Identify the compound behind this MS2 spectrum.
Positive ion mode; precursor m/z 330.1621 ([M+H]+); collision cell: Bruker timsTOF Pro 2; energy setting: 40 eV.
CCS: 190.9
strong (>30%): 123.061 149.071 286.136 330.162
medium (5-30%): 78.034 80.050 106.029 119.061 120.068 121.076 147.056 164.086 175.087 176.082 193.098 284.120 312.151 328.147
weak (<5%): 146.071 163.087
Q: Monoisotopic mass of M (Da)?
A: 329.1540
Q: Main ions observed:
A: 286.136 C16H17FN3O+, 149.071 C8H9N2O+, 123.061 C8H8F+
Q: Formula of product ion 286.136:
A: C16H17FN3O+
Q: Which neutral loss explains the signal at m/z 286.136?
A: C2H4O
Q: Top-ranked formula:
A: C18H20FN3O2
Q: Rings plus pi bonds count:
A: 10
Q: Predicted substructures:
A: amide; aniline nitrogen; benzene ring; pyridine; morpholine; aryl fluoride
Q: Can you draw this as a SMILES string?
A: Cc1ccc(CNC(=O)c2ccc(N3CCOCC3)nc2)cc1F
